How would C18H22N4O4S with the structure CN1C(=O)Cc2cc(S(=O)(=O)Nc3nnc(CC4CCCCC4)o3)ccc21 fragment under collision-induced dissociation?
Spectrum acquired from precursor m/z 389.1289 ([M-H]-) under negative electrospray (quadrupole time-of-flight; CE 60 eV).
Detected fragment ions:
MZ;Intensity;ion
103.968;12;
145.053;98;
146.061;100;C9H8NO-
147.033;2;
162.055;2;
171.043;15;
186.067;6;
200.047;6;
209.015;10;
210.023;13;C9H8NO3S-
232.018;14;C10H6N3O2S-
235.005;5;
250.029;63;C10H8N3O3S-
CCS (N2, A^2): 209.2
